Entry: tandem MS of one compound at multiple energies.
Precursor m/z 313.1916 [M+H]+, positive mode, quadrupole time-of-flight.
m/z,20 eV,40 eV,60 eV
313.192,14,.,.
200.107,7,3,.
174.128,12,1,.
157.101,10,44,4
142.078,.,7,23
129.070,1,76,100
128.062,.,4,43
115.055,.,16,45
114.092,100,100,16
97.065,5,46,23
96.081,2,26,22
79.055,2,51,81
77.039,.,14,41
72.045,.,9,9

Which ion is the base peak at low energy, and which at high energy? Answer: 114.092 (C6H12NO+) and 129.070 (C10H9+), respectively.
- Annotate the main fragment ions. 174.128 C12H16N+, 157.101 C12H13+, 142.078 C11H10+, 129.070 C10H9+, 128.062 C10H8+, 115.055 C9H7+, 114.092 C6H12NO+, 97.065 C6H9O+
- what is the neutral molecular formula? C19H24N2O2
- Structure, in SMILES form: O=C(NCC1CC12CCc1ccccc12)NC1CC2CCC1O2
